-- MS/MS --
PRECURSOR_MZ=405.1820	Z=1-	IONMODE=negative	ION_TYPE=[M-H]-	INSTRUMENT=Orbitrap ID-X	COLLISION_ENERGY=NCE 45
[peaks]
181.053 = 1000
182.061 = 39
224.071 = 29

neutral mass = 406.1893
candidate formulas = C24H26N2O4 (0.0 ppm), C17H31F4O4P (-0.8 ppm), C12H26F4N8OS (+1.6 ppm), C25H27FN2S (+3.4 ppm); 57 CHNOPSFCl formulas within 5 ppm
formula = C24H26N2O4
precursor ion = C24H25N2O4-
class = Carbazoles
smiles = COc1ccccc1OCCNCC(O)COc1cccc2[nH]c3ccccc3c12
name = carvedilol
